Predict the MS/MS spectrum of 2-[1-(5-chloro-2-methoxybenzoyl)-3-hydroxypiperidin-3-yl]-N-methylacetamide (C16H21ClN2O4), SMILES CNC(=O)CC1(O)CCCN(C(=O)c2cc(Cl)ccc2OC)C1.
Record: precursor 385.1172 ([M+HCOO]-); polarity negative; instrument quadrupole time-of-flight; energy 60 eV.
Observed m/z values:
strong (>30%): 178.005 234.033
medium (5-30%): 111.002 164.997 166.004 179.016
weak (<5%): 126.995 178.988
CCS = 184.4
